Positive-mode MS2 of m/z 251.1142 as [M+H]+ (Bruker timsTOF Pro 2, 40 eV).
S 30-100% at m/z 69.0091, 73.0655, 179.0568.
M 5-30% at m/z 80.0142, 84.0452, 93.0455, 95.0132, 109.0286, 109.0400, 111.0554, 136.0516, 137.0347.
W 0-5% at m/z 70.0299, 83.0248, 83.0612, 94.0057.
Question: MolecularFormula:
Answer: C11H14N4O3
Question: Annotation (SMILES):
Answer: CC(C)(OC)c1noc(-c2ccc(=O)n(C)n2)n1
